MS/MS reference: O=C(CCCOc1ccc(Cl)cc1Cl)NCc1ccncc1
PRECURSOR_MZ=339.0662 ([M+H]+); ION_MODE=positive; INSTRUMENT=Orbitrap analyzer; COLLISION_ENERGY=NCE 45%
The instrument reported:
BIG PEAKS (> 30 %): [107.0602	120.0442	150.0786]
MID-SIZE PEAKS (5–30 %): [80.0492	92.0492	93.0571	108.0680	109.0758	135.0551	177.1023	339.0660]
SMALL PEAKS (≤ 5 %): [69.0333	106.0650	109.0521	178.1101]
